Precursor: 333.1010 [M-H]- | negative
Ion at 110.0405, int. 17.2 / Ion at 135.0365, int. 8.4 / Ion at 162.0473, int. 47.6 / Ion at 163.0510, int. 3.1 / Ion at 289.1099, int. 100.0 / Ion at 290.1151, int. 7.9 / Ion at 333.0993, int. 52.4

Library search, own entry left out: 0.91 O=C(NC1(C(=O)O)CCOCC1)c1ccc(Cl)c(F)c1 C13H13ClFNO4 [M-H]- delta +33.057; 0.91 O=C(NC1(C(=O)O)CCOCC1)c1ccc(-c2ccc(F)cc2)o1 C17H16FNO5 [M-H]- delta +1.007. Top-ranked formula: C15H15FN4O4. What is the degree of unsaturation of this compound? 10. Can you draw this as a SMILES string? O=C(O)CC1COCCN1C(=O)c1cnn(-c2ccc(F)cc2)n1. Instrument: Bruker timsTOF Pro 2. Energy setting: 20 eV. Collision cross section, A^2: 184.4.
